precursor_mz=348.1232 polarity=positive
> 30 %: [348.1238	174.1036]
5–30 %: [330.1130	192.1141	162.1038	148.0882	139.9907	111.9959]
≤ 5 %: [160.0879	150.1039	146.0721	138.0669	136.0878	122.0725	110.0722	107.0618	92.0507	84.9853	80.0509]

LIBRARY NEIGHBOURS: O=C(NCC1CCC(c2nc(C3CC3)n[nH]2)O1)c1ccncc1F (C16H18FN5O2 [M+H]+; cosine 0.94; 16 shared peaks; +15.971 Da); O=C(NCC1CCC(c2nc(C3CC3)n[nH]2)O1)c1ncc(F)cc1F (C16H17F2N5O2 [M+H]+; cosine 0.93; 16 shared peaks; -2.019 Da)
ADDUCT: [M+H]+
CANDIDATE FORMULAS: C21H17NO4 (+0.5 ppm), C18H18FNO5 (-2.8 ppm), C16H18ClN5O2 (+2.9 ppm), C13H28Cl2NO3P (-7.1 ppm), C17H13N7O2 (+8.2 ppm); 79 CHNOPSFCl formulas within 10 ppm
FORMULA: C16H18ClN5O2
FRAGMENTS: 330.1130 C16H17ClN5O+; 139.9907 C6H3ClNO+; 111.9959 C5H3ClN+
NEUTRAL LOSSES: H2O (water) to 330.1130
SMILES: O=C(NCC1CCC(c2nc(C3CC3)n[nH]2)O1)c1ccncc1Cl
INSTRUMENT: Bruker timsTOF Pro 2
COLLISION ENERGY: 20/40/60 eV combined
CCS: 179.7
